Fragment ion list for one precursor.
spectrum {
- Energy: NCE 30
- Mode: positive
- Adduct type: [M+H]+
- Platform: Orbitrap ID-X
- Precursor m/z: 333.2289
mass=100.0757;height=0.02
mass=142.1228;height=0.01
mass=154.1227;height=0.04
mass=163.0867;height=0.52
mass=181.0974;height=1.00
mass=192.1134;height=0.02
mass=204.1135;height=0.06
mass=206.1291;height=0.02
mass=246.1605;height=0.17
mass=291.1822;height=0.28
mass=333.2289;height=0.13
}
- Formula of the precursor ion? C18H29N4O2+
- Determine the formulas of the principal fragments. 291.1822 C15H23N4O2+, 181.0974 C9H13N2O2+, 163.0867 C9H11N2O+
- Fragment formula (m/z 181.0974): C9H13N2O2+
- What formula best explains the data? C18H28N4O2
- Anyone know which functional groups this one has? amide; tertiary amine; morpholine; pyrrolidine; pyrazole
- Tentative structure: CC1CN(C(=O)c2nn(C)c3c2CCCC3)CC1N1CCOCC1
